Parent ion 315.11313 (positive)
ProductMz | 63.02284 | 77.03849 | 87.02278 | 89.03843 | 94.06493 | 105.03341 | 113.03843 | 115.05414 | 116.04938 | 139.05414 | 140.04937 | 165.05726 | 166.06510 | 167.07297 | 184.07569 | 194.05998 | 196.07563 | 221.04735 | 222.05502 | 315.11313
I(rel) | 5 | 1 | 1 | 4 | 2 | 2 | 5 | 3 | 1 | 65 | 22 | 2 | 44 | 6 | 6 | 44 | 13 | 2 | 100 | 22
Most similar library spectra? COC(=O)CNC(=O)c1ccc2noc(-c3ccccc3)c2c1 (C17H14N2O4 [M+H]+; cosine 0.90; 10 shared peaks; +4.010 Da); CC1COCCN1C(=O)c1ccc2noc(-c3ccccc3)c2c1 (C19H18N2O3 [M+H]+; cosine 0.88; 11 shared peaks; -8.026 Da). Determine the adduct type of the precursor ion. [M+H]+. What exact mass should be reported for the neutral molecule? 314.1055. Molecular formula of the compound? C20H14N2O2. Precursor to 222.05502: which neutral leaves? C6H7N. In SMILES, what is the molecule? O=C(Nc1ccccc1)c1ccc2noc(-c3ccccc3)c2c1. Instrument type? Orbitrap ID-X, MSn scans merged into one pseudo-MS2. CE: merged NCE 20/30/40/60.
